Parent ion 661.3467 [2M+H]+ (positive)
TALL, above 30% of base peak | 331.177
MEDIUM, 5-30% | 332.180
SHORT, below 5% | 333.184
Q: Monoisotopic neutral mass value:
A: 330.1692
Q: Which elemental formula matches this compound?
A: C17H22N4O3
Q: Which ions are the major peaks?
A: 331.177 C17H23N4O3+
Q: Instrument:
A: Bruker timsTOF Pro 2
Q: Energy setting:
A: 20 eV
Q: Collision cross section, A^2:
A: 244.2
